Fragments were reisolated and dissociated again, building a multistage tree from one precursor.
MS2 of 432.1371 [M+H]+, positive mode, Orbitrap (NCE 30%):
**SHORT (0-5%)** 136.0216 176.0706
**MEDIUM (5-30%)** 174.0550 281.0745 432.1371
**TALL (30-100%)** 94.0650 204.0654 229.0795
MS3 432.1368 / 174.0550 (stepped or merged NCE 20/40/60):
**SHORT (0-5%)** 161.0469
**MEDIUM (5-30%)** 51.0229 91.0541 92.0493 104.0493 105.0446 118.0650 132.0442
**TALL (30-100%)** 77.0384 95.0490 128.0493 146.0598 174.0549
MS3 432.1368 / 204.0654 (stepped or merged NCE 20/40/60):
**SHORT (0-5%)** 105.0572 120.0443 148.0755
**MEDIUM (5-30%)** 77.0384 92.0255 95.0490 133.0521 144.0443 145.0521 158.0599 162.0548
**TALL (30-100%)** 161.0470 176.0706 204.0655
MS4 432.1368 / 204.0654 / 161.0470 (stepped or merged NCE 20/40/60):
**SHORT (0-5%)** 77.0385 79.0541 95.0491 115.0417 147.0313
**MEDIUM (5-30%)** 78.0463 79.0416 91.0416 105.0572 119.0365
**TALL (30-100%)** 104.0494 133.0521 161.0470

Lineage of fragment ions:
C24H22N3O3S+, minus C14H14N2OS gives C10H8NO2+
C24H22N3O3S+, minus C13H12N2S gives C11H10NO3+, minus C2H3O gives C9H7NO2+
- Molecular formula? C24H21N3O3S
- Structure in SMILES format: COc1ccccc1NC(=O)CC1SC(=Nc2ccccc2)N(c2ccccc2)C1=O
